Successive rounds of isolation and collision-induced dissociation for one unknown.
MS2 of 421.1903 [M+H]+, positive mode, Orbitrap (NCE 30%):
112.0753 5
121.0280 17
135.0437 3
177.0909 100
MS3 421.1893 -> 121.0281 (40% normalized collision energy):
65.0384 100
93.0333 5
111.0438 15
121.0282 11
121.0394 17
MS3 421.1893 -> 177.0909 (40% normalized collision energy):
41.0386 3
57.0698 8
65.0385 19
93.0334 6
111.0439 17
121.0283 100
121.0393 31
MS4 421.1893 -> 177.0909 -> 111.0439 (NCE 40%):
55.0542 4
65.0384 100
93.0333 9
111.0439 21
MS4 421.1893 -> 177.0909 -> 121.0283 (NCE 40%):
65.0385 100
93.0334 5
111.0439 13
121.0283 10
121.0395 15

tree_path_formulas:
C20H29N4O4S+ -(C13H24N4O2S)-> C7H5O2+
C20H29N4O4S+ -(C9H16N4O2S)-> C11H13O2+ -(C4H8)-> C7H5O2+
Write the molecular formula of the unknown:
C20H28N4O4S
Compound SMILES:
CCCCOc1ccc(C(=O)N2CCCN(S(=O)(=O)c3cn(C)cn3)CC2)cc1
